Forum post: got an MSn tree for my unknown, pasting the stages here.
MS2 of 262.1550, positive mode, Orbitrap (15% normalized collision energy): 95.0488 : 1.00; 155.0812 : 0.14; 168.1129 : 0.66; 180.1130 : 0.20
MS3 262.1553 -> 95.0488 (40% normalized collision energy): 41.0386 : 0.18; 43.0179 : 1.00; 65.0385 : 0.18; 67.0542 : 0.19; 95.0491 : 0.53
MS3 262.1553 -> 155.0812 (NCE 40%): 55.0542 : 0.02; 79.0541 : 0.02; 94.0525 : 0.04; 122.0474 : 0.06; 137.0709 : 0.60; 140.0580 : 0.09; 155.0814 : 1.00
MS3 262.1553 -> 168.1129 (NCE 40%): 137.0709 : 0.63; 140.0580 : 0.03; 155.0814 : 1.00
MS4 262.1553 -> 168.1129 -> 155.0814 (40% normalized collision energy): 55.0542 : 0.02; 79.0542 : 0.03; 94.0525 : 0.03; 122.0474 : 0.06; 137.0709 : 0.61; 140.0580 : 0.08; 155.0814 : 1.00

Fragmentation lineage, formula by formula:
C14H20N3O2+ -(C8H13N3O)-> C6H7O+
C14H20N3O2+ -(C6H6O)-> C8H14N3O+
Question: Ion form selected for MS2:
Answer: [M+H]+
Question: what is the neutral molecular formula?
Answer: C14H19N3O2
Question: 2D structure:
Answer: Cc1ccc(CN(C)C(=O)c2cc(C(C)C)[nH]n2)o1
